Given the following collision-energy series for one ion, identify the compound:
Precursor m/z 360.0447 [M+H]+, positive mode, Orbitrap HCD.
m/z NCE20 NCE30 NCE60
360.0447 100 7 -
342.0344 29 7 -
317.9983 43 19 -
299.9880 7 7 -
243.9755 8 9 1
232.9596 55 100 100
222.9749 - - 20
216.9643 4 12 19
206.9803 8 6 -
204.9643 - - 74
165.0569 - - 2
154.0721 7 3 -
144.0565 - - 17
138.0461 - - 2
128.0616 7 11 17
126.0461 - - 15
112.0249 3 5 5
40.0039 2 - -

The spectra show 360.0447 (C15H15BrN5O+) as the strongest signal at low energy, with 232.9596 (C11H6BrO+) taking its place at high energy.
Fragments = 342.0344 C15H13BrN5+; 317.9983 C12H9BrN5O+; 232.9596 C11H6BrO+; 216.9643 C11H6Br+; 204.9643 C10H6Br+; 128.0616 C10H8+; 126.0461 C10H6+
Formula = C15H14BrN5O
Smiles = CCCn1nnc(NC(=O)c2cccc3c(Br)cccc23)n1
Name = 5-bromo-N-(2-propyl-2H-tetraazol-5-yl)-1-naphthamide
